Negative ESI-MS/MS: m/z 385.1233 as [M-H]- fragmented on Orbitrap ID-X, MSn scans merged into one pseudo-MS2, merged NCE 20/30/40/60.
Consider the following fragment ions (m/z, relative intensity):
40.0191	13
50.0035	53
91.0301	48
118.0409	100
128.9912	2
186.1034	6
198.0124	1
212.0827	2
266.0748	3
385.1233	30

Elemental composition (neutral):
C20H20ClFN4O
Write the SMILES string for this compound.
CC(NC(=O)C1CCN(c2ccc(C#N)cn2)CC1)c1ccc(Cl)c(F)c1
